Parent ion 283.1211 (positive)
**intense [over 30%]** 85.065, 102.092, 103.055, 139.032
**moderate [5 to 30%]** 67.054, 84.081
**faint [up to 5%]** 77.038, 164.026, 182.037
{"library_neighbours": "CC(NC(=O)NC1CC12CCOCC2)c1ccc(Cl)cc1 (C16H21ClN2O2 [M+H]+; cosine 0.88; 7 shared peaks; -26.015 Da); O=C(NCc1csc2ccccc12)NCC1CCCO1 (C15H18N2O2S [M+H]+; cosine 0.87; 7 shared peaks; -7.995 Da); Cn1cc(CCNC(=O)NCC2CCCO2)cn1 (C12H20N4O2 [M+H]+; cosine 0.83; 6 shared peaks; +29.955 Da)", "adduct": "[M+H]+", "neutral_mass": "282.1135", "candidate_formulas": "C14H19ClN2O2 (+1.1 ppm), C12H15FN4O3 (+3.6 ppm), C12H24ClO3P (-4.7 ppm), C20H14N2 (-6.6 ppm); 26 CHNOPSFCl formulas within 10 ppm", "formula": "C14H19ClN2O2", "precursor_ion": "C14H20ClN2O2+", "smiles": "O=C(NCCc1cccc(Cl)c1)NC1CCCOC1", "instrument": "Bruker timsTOF Pro 2", "collision_energy": "40 eV", "ccs": "159.0"}
